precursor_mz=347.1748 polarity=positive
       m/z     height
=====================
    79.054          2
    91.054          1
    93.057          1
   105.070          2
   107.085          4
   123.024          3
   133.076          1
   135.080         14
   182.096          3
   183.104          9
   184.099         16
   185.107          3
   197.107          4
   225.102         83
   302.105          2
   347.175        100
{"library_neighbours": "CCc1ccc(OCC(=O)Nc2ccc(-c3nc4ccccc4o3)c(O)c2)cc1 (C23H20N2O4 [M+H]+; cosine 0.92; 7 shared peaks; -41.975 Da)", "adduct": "[M+H]+", "neutral_mass": "346.1681", "formula": "C22H22N2O2", "fragments": "225.102 C14H13N2O+; 197.107 C13H13N2+; 184.099 C12H12N2+; 135.080 C9H11O+; 107.085 C8H11+", "smiles": "Cc1ccc(OCC(=O)Nc2ccc(Cc3ccncc3)cc2)cc1C", "instrument": "Orbitrap ID-X", "collision_energy": "merged NCE 20/45/60"}
